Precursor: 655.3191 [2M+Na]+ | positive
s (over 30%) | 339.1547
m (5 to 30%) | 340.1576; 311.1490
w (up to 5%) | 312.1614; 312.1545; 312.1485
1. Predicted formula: C15H20N6O2
2. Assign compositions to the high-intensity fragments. 339.1547 C15H20N6NaO2+
3. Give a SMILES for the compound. CCNC(=O)C(NC(=O)c1cncc(-n2ccnn2)c1)C(C)C
4. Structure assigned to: (2S)-N-ethyl-3-methyl-2-{[5-(1H-1,2,3-triazol-1-yl)pyridin-3-yl]formamido}butanamide
5. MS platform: Bruker timsTOF Pro 2
6. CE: 40 eV
7. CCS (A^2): 236.7
